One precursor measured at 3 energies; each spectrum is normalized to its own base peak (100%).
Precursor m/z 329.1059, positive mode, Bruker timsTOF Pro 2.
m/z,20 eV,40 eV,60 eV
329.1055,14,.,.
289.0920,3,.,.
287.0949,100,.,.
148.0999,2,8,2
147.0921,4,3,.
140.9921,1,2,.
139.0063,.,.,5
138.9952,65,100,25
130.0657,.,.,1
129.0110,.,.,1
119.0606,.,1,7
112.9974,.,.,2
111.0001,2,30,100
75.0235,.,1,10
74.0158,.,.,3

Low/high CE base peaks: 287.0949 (C16H16ClN2O+) / 111.0001 (C6H4Cl+).
adduct	[M+H]+
formula	C18H17ClN2O2
smiles	CC(=O)N1CCCN(C(=O)c2cccc(Cl)c2)c2ccccc21
